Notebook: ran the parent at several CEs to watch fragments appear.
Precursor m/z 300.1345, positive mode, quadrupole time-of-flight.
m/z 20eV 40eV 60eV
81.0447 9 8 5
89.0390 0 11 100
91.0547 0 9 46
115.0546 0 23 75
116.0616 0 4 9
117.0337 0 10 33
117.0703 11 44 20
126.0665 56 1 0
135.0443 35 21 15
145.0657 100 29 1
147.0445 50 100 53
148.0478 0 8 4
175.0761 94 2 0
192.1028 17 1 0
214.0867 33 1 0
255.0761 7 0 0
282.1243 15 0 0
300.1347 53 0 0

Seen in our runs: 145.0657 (C10H9O+) tops the low-energy scan, 89.0390 (C7H5+) tops the high-energy scan.
Which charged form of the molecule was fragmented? [M+H]+. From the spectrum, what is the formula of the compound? C16H17N3O3. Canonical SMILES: O=C(Cn1cccn1)NCC1(c2ccc3c(c2)OCO3)CC1.
